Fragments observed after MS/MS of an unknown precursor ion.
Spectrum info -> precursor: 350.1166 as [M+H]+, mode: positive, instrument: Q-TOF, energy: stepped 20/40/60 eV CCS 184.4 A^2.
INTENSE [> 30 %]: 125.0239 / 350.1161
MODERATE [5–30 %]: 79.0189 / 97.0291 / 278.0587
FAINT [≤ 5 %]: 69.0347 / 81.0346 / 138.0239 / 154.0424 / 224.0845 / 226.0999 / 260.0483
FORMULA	C18H20ClNO4
SMILES	CC1(C)COC(c2cccc(Cl)c2)CN1Cc1ccc(C(=O)O)o1
